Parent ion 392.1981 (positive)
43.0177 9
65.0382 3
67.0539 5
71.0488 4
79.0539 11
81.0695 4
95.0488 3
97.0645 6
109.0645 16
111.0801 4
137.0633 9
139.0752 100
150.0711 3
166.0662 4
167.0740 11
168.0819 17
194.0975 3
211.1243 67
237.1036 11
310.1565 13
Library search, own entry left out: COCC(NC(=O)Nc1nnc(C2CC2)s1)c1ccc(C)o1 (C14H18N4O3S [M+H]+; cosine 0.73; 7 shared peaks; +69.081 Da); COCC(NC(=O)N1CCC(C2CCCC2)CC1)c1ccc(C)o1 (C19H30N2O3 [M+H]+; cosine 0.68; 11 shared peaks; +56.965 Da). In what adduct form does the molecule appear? [M+H]+. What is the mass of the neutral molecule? 391.1907. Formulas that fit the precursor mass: C20H26FN3O4 (+0.2 ppm), C16H25N9OS (+1.4 ppm), C13H26FN9O2S (-1.5 ppm), C13H32ClFN5O3P (-1.8 ppm), C15H30ClN7OS (-3.3 ppm); 40 CHNOPSFCl formulas within 5 ppm. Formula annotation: C20H26FN3O4. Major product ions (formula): 310.1565 C15H21FN3O3+, 211.1243 C11H16FN2O+, 168.0819 C9H11FNO+, 139.0752 C8H11O2+, 109.0645 C7H9O+. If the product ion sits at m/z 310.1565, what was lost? C5H6O. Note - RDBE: 9. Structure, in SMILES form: COCC(NC(=O)N1CCN(c2ccc(F)c(OC)c2)CC1)c1ccc(C)o1. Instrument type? Orbitrap ID-X. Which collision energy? merged NCE 15/20/60.
